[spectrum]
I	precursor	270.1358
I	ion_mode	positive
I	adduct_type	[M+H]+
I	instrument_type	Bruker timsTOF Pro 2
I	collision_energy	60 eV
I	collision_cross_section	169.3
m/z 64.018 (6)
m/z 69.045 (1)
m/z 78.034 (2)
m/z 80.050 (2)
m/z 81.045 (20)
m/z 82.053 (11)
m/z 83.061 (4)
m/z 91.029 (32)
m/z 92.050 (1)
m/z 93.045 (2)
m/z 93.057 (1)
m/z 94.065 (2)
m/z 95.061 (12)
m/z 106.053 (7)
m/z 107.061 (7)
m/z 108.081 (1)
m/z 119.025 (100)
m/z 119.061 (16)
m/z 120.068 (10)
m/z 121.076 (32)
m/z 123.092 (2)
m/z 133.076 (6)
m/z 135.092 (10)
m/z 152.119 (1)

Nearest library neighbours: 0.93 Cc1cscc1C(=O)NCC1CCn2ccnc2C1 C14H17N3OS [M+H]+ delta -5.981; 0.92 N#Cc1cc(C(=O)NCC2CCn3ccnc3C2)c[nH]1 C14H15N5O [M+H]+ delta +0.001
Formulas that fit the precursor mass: C14H15N5O (+3.2 ppm), C14H23NS2 (+4.9 ppm), C11H25ClNO2P (-9.7 ppm); 17 CHNOPSFCl formulas within 10 ppm
Give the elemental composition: C14H15N5O
Exercise: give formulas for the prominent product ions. 121.076 C7H9N2+, 119.025 C6H3N2O+, 91.029 C5H3N2+
How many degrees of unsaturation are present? 10
Which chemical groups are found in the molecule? amide; nitrile; imidazole
Molecule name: 5-cyano-N-({5H,6H,7H,8H-imidazo[1,2-a]pyridin-6-yl}methyl)-1H-pyrrole-3-carboxamide
Which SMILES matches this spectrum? N#Cc1cc(C(=O)NCC2CCc3nccn3C2)c[nH]1
